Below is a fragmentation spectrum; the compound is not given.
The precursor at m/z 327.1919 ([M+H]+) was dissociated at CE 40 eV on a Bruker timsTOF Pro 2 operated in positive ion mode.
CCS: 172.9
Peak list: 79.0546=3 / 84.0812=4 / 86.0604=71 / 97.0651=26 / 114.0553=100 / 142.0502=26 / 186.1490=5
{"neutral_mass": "326.1842", "formula": "C16H26N2O5", "smiles": "CC1(C)CN(C(=O)CN2CCOCC2=O)CC2(CCCOC2)O1", "name": "4-(2-{2,2-dimethyl-1,8-dioxa-4-azaspiro[5.5]undecan-4-yl}-2-oxoethyl)morpholin-3-one"}
